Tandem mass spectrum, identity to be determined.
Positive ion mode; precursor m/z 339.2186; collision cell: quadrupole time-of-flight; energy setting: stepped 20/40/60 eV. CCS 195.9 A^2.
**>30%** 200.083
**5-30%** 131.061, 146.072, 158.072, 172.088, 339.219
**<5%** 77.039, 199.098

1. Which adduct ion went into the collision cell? [M+H]+
2. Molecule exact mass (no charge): 338.2107
3. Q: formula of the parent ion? C20H27N4O+
4. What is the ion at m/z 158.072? C9H8N3+
5. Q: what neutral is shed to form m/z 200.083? C9H17N
6. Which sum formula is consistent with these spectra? C20H26N4O
7. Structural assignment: O=C(CCc1nncn1-c1ccccc1)NC1CC1C1CCCCC1
